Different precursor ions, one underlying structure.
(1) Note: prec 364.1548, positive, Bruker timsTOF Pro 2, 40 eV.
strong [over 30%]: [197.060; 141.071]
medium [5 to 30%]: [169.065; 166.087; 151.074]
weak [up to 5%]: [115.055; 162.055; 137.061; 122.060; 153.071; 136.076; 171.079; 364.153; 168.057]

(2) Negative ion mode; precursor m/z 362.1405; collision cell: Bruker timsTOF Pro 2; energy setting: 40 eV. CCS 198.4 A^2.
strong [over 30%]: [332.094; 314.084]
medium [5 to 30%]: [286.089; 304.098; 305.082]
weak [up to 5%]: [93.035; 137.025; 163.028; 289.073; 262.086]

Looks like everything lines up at 363.1475 from 364.1548 as [M+H]+; 363.1478 from 362.1405 as [M-H]- neutral.
Question: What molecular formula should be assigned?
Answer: C22H21NO4
Question: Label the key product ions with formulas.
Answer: from the [M-H]- precursor, 332.094 C20H14NO4-, 314.084 C20H12NO3-, 304.098 C19H14NO3-, 286.089 C19H12NO2-, 93.035 C6H5O-
Question: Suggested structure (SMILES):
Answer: COc1cc(C)c(NC(=O)c2cccc(Oc3ccccc3)c2)cc1OC
